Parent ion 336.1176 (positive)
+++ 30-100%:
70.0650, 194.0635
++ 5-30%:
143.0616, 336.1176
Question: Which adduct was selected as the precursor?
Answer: [M+H]+
Question: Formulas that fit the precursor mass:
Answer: C16H18FN3O2S (-0.2 ppm), C15H20ClF2NO3 (+1.0 ppm), C10H21Cl2F2N5O (+3.6 ppm); 32 CHNOPSFCl formulas within 5 ppm
Question: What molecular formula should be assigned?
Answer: C16H18FN3O2S
Question: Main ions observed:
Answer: 194.0635 C10H12NOS+, 143.0616 C6H8FN2O+, 70.0650 C4H8N+
Question: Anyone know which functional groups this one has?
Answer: amide; pyrrolidine; thiophene; pyrimidine; aryl fluoride
Question: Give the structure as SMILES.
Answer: CCc1ncnc(OC2CCN(C(=O)Cc3ccsc3)C2)c1F
Question: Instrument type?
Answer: Orbitrap ID-X
Question: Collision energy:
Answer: NCE 20
